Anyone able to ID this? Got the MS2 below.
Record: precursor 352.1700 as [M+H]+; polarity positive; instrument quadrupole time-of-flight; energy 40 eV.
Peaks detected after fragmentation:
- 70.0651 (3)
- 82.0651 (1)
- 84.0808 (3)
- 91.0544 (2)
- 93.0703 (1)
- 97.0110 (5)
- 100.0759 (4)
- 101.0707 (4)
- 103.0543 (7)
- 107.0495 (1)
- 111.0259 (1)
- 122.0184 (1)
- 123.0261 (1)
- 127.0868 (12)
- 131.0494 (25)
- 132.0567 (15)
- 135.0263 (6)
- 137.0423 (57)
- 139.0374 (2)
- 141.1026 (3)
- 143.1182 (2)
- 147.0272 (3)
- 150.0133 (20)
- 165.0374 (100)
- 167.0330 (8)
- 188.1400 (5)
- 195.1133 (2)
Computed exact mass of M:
351.1617
Ion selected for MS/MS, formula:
C17H26N3O3S+
Which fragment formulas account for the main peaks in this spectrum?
188.1400 C8H18N3O2+, 165.0374 C9H9OS+, 137.0423 C8H9S+, 135.0263 C8H7S+, 132.0567 C7H6N3+, 127.0868 C6H11N2O+, 100.0759 C5H10NO+, 97.0110 C5H5S+
Fragment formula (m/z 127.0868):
C6H11N2O+
Determine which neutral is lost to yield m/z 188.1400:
C9H8OS
Diagnostic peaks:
100.0759 = methylene-morpholinium
Which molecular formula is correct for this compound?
C17H25N3O3S
In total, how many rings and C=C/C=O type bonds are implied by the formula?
7
Predicted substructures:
amide, tertiary amine, morpholine, thiophene
Structure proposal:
Cc1ccsc1C1CC1C(=O)N1CCOC(CN(C)CC(N)=O)C1
What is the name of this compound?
2-[methyl({4-[2-(3-methylthiophen-2-yl)cyclopropanecarbonyl]morpholin-2-yl}methyl)amino]acetamide
